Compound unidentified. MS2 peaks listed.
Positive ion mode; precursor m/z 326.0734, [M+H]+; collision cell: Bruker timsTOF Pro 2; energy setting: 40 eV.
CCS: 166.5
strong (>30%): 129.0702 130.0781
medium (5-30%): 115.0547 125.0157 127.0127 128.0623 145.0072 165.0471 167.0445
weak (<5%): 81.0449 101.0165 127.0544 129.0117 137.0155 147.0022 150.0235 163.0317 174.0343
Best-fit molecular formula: C14H16ClN3O2S. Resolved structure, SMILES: Cn1cnc(S(=O)(=O)N2CCCC2c2ccc(Cl)cc2)c1.
